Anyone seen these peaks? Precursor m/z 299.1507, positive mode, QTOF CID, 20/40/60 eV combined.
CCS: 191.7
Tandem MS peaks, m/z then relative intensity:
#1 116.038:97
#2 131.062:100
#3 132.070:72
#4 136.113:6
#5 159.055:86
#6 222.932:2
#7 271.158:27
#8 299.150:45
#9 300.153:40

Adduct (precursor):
[M+H]+
Which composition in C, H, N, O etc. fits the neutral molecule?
C16H18N4O2
Fragmentation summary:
271.158 C15H19N4O+; 159.055 C9H7N2O+; 132.070 C8H8N2+; 131.062 C8H7N2+; 116.038 C7H4N2+
Which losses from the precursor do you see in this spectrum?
CO (carbon monoxide) to 271.158
rdbe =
10
Predicted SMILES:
Cn1cnc2cc(C(=O)N3CCN(C4CC4)C(=O)C3)ccc21
Best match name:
1-cyclopropyl-4-(1-methyl-1H-1,3-benzodiazole-5-carbonyl)piperazin-2-one
